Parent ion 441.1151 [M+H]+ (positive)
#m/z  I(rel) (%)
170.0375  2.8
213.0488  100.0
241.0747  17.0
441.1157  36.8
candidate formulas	C22H21ClN4O2S (+1.0 ppm), C21H21N4O3PS (+1.4 ppm), C10H24ClF2N8O3PS (-1.8 ppm), C28H21FS2 (+2.2 ppm), C14H16N8O9 (+8.6 ppm); 309 CHNOPSFCl formulas within 10 ppm
formula	C22H21ClN4O2S
smiles	COc1ccc(Cl)cc1NC(=O)CN(C)Cc1c(-c2ccccc2)nc2sccn12
instrument	Bruker timsTOF Pro 2
collision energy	20 eV
ccs	196.8
